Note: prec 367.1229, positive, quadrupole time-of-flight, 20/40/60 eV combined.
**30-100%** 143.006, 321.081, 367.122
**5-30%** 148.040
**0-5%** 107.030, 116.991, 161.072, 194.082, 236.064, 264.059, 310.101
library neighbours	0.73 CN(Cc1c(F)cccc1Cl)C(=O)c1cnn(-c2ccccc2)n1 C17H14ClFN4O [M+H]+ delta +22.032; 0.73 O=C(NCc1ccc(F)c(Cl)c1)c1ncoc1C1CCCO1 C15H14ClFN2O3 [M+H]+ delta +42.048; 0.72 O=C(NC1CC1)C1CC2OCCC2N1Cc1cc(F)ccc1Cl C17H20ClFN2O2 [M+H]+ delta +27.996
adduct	[M+H]+
formula	C18H20ClFN2O3
precursor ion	C18H21ClFN2O3+
fragments	321.081 C16H15ClFN2O2+; 194.082 C10H12NO3+; 143.006 C7H5ClF+; 107.030 C7H4F+
smiles	CCOC(=O)c1[nH]c(C)c(C(=O)N(C)Cc2c(F)cccc2Cl)c1C
name	ethyl 4-{[(2-chloro-6-fluorophenyl)methyl](methyl)carbamoyl}-3,5-dimethyl-1H-pyrrole-2-carboxylate
